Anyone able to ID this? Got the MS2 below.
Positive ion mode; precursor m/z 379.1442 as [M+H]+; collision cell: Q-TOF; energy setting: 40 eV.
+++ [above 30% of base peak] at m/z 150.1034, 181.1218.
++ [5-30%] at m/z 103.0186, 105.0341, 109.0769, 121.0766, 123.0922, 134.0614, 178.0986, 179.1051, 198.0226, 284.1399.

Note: [M+H]+ assumed; M = 379.1442 - 1.0073 = 378.1369 Da.
formula_candidates=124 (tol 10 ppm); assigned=C17H22N4O4S; error=+2.0 ppm; rdbe=9
Formulas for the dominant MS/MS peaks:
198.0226 C8H8NO3S+, loss of C9H15N3O
178.0986 C9H12N3O+, loss of C8H11NO3S
150.1034 C8H12N3+, loss of C9H11NO4S
134.0614 C8H8NO+, loss of C9H15N3O3S
123.0922 C7H11N2+, loss of C10H12N2O4S
121.0766 C7H9N2+, loss of C10H14N2O4S
109.0769 C6H9N2+, loss of C11H14N2O4S
105.0341 C7H5O+, loss of C10H18N4O3S; benzoyl
103.0186 C7H3O+, loss of C10H20N4O3S
Bond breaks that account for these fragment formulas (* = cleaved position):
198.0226 *S(=O)(=O)c1ccc(C(=O)NC)cc1
178.0986 *N1CCOC(c2cnn(CC)c2)C1
134.0614 *c1ccc(C(=O)NC)cc1
123.0922 *CC(*)c1cnn(CC)c1
Result: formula C17H22N4O4S, SMILES CCn1cc(C2CN(S(=O)(=O)c3ccc(C(=O)NC)cc3)CCO2)cn1
